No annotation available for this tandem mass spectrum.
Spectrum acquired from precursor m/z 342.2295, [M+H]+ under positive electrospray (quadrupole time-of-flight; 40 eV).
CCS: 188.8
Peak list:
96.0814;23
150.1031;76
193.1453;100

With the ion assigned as [M+H]+, the free molecule has mass 342.2295 - 1.0073 = 341.2222.
Elemental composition C19H27N5O (+1.9 ppm, RDBE 9), picked from 18 formulas within 10 ppm.
Product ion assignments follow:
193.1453 C10H17N4+, loss of C9H11NO
150.1031 C8H12N3+, loss of C11H16N2O
96.0814 C6H10N+, loss of C13H18N4O
The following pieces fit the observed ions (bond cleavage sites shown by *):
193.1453 *CN1CCC(c2n[nH]c(CC)n2)CC1
96.0814 *CN1CCC(*)CC1
It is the C19H27N5O compound drawn as CCc1nc(C2CCN(CC(=O)Nc3cccc(C)c3C)CC2)n[nH]1.
